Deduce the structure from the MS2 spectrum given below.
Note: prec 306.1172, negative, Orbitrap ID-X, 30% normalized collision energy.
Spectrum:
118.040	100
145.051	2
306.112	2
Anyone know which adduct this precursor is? [M-H]-
What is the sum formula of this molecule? C14H15F2N5O
Compound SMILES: O=C(NC1CCC(F)(F)CC1)c1cccnc1-n1cncn1
